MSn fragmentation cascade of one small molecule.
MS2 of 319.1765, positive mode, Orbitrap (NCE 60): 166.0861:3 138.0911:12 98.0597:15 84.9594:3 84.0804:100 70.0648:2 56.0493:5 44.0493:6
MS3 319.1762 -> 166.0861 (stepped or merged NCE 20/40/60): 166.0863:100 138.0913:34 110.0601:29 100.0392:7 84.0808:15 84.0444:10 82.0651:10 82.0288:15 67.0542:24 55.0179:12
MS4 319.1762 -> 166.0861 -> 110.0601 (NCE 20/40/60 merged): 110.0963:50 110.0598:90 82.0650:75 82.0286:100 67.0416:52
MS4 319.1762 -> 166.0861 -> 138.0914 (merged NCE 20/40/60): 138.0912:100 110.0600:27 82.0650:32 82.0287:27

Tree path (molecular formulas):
C16H23N4O3+ -(C7H11N3O)-> C9H12NO2+ -(C3H4O)-> C6H8NO+
C16H23N4O3+ -(C7H11N3O)-> C9H12NO2+ -(CO)-> C8H12NO+
- Which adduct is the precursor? [M+H]+
- Anyone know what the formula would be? C16H22N4O3
- Predicted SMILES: Cc1ccc(OC2CCCN(C(=O)C3CC(=O)N(C)C3)C2)nn1
